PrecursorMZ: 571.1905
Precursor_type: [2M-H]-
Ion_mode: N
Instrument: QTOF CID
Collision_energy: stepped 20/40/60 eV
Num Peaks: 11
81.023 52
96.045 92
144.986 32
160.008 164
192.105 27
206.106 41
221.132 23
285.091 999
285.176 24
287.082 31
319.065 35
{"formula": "C12H18N2O4S", "precursor_ion": "C24H35N4O8S2-", "fragments": "285.091 C12H17N2O4S-, 160.008 C5H6NO3S-, 96.045 C5H6NO-", "smiles": "CNS(=O)(=O)c1ccc(C(=O)NCC2(C)CCC2)o1"}
